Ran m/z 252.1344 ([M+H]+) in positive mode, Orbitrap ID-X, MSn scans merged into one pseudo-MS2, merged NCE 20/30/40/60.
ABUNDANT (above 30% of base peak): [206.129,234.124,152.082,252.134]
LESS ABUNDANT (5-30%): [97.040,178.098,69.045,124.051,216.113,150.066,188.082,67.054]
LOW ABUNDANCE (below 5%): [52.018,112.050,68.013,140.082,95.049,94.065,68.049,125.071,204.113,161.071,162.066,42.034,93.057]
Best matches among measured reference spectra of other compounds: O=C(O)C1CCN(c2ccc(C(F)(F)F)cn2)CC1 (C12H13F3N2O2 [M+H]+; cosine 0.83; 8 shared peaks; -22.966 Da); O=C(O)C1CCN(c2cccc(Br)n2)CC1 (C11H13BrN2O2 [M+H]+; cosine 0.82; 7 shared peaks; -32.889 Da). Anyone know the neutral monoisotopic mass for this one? 251.1270. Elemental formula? C12H17N3O3. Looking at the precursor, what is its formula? C12H18N3O3+. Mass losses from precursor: H2O (water) to 234.124, H4O2 (two waters) to 216.113, CH2O2 (formic acid (or H2O + CO)) to 206.129. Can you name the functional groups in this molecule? carboxylic acid, piperidine. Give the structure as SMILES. CCn1ccnc(N2CCC(C(=O)O)CC2)c1=O.
